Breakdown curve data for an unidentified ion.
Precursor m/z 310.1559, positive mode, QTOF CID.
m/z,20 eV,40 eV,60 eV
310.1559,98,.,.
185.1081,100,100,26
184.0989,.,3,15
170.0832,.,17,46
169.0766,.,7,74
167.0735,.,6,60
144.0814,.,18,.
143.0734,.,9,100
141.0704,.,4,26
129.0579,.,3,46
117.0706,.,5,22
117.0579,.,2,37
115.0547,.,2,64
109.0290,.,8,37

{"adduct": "[M+H]+", "fragments": "185.1081 C12H13N2+, 184.0989 C12H12N2+, 170.0832 C11H10N2+, 169.0766 C11H9N2+, 167.0735 C12H9N+, 117.0579 C8H7N+, 109.0290 C6H5O2+", "formula": "C18H19N3O2", "smiles": "Cc1cc(C)n(-c2ccccc2CNC(=O)c2occc2C)n1"}
